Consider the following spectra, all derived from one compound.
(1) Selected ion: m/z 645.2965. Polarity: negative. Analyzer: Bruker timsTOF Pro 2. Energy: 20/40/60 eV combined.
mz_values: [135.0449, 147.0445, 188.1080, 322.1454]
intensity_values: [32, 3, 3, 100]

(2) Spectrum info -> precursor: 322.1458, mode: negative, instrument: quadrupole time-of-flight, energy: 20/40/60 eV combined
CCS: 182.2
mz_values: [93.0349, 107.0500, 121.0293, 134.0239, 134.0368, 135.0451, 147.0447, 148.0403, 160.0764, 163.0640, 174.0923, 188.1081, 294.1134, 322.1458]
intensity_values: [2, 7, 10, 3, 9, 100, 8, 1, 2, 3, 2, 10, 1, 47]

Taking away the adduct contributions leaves 323.1519 from 645.2965 as [2M-H]-; 323.1531 from 322.1458 as [M-H]-.
1. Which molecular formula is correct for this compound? C20H21NO3
2. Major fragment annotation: from the [M-H]- precursor, 188.1081 C12H14NO-, 147.0447 C9H7O2-, 135.0451 C8H7O2-, 134.0368 C8H6O2-, 121.0293 C7H5O2-
3. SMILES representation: O=C(N1CCOc2ccc(O)cc2C1)C1(c2ccccc2)CCC1
4. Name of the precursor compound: 4-(1-phenylcyclobutanecarbonyl)-2,3,4,5-tetrahydro-1,4-benzoxazepin-7-ol
